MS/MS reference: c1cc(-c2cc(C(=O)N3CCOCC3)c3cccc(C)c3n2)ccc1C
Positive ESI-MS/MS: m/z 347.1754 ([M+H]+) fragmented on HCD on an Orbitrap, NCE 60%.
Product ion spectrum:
DOMINANT [over 30%]	234.1279 [C17H16N+]
INTERMEDIATE [5 to 30%]	219.1045 [C16H13N+] 233.1201 [C17H15N+] 262.1227 [C18H16NO+] 347.1752 [C22H23N2O2+]
MINOR [up to 5%]	142.0652 [C10H8N+] 232.1124 [C17H14N+] 247.1357
